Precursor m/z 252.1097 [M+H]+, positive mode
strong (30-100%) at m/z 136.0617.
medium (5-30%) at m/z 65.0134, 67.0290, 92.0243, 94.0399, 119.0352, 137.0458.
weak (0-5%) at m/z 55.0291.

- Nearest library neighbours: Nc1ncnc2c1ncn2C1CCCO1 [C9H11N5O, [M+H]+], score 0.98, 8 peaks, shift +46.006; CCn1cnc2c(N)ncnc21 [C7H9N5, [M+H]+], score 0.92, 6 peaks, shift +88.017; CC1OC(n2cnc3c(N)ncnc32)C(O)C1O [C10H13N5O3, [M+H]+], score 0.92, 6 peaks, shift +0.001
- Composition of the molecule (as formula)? C10H13N5O3
- Precursor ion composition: C10H14N5O3+
- NP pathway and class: Carbohydrates; Nucleosides; Purine nucleos(t)ides
- Structural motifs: alcohol, imidazole, pyrimidine
- Record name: 2'-deoxyadenosine
- Report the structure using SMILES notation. Nc1ncnc2c1ncn2C1CC(O)C(CO)O1
- Organism(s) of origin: Homo sapiens, Escherichia coli, Ctenodiscus crispatus
- Instrument: Orbitrap ID-X, MSn scans merged into one pseudo-MS2
- Energy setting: stepped or merged NCE 15/20/40/60
